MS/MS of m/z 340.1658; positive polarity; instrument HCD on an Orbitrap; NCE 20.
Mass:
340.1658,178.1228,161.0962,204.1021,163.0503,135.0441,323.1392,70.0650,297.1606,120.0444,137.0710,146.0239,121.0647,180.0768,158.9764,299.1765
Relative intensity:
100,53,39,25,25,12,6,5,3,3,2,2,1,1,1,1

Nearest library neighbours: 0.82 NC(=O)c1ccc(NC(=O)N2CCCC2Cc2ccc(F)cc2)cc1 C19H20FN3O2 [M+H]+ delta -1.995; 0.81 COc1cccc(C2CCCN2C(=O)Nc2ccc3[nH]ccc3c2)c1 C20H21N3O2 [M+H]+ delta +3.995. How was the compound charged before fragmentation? [M+H]+. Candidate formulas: C11H23ClFN7O2 (-0.2 ppm), C19H21N3O3 (+0.7 ppm), C14H30ClN3S2 (+4.6 ppm); 23 CHNOPSFCl formulas within 5 ppm. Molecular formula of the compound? C19H21N3O3. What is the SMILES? C1C(c2ccc(OC)cc2)CCN1C(=O)Nc1ccc(C(N)=O)cc1.
